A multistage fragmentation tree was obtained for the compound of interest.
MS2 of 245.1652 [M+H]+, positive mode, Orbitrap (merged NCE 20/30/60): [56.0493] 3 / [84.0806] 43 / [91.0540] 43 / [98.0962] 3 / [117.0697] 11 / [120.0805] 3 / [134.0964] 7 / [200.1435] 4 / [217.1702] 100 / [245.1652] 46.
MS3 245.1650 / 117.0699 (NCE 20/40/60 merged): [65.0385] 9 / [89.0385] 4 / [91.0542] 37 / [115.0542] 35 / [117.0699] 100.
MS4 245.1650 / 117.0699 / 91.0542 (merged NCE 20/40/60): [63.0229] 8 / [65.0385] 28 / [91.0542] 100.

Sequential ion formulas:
C15H21N2O+, minus C6H12N2O gives C9H9+, minus C2H2 gives C7H7+
Formula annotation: C15H20N2O. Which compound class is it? Carboxylic acids and derivatives / Amino acids, peptides, and analogues. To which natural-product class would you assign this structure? Alkaloids / Lysine alkaloids. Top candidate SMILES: O=C1NC(Cc2ccccc2)CN2CCCCC12. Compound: Verruculotoxin. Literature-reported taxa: Talaromyces verruculosus.
